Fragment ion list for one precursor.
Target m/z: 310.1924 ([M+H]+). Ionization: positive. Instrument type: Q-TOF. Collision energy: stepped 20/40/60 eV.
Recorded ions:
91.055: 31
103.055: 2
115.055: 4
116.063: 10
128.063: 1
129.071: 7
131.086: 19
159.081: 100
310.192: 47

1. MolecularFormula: C19H23N3O
2. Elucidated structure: O=C(c1ccc2c(c1)CCCC2)N1CCCC(c2ccn[nH]2)C1
